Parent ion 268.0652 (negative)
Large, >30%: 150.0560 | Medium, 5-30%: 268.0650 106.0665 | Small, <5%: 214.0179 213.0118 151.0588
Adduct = [M-H]-
Candidate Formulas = C12H15NO4S (+1.1 ppm), C15H12ClN3 (+1.9 ppm), C9H16FNO5S (-3.1 ppm); 23 CHNOPSFCl formulas within 10 ppm
Formula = C12H15NO4S
Fragments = 150.0560 C8H8NO2-; 106.0665 C7H8N-
Name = 3-(but-3-ene-1-sulfonamido)-5-methylbenzoic acid
Smiles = C=CCCS(=O)(=O)Nc1cc(C)cc(C(=O)O)c1
Instrument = Bruker timsTOF Pro 2
Collision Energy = 20 eV
Ccs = 161.2
